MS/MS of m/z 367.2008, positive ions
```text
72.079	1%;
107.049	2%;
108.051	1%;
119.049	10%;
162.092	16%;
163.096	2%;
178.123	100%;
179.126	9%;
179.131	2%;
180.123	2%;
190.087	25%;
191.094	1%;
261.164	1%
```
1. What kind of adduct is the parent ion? [M+H]+
2. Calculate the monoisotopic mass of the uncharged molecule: 366.1943
3. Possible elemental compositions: C22H26N2O3 (-2.2 ppm), C14H28ClFN6O2 (-3.0 ppm), C15H28F2N4O2S (+9.3 ppm); 50 CHNOPSFCl formulas within 10 ppm
4. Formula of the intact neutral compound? C22H26N2O3
5. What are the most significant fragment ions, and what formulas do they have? 190.087 C11H12NO2+, 178.123 C11H16NO+, 162.092 C10H12NO+, 119.049 C8H7O+
6. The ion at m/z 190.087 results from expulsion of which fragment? C11H15NO
7. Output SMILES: Cc1cccc(C(=O)NC(C)C(=O)N2Cc3ccccc3OC(C)(C)C2)c1
8. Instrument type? Bruker timsTOF Pro 2
9. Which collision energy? 20 eV
10. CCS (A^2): 190.8
